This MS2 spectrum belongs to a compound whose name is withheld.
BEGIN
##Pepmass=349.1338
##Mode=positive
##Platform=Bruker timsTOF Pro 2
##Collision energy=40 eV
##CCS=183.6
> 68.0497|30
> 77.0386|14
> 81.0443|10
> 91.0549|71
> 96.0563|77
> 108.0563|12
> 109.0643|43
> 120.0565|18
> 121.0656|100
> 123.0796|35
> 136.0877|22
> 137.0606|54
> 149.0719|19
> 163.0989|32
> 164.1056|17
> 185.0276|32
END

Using [M+H]+, the arithmetic 349.1338 - 1.0073 gives 348.1265 Da for M.
87 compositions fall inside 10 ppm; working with C16H20N4O3S (+2.6 ppm; RDBE 9).
The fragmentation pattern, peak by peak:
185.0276 C8H9O3S+, loss of C8H12N4
163.0989 C8H11N4+, loss of C8H10O3S
136.0877 C7H10N3+, loss of C9H11NO3S
123.0796 C8H11O+, loss of C8H10N4O2S
121.0656 C8H9O+, loss of C8H12N4O2S
109.0643 C7H9O+, loss of C9H12N4O2S
96.0563 C4H6N3+, loss of C12H15NO3S
91.0549 C7H7+, loss of C9H14N4O3S
68.0497 C4H6N+, loss of C12H15N3O3S
Annotation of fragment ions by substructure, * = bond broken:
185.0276 *S(=O)(=O)c1ccc(OC)c(C)c1
163.0989 *N1CCN(c2cnccn2)CC1
123.0796 *c1ccc(OC)c(C)c1
121.0656 *c1ccc(OC)c(C)c1
Answer: C16H20N4O3S, COc1ccc(S(=O)(=O)N2CCN(c3cnccn3)CC2)cc1C
